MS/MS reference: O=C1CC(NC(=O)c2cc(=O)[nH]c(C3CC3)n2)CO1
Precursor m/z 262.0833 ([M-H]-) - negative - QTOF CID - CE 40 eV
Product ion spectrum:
+++, > 30 %: 135.0565. ++, 5–30 %: 66.0347, 160.0510. +, ≤ 5 %: 65.9987, 133.0396, 160.0613, 178.0657.
Ion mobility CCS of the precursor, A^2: 164.3
